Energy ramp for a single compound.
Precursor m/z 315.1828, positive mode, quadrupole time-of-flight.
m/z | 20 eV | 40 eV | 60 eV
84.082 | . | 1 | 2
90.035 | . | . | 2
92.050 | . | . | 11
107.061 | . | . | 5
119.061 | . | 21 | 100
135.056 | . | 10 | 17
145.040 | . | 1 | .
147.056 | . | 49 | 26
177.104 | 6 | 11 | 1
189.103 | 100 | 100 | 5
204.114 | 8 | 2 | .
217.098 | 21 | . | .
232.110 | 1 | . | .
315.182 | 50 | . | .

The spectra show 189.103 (C11H13N2O+) as the strongest signal at low energy, with 119.061 (C7H7N2+) taking its place at high energy.
1. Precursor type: [M+H]+
2. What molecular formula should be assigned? C17H22N4O2
3. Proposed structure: CCCn1c(=O)n(Cc2nc(C(C)(C)C)no2)c2ccccc21
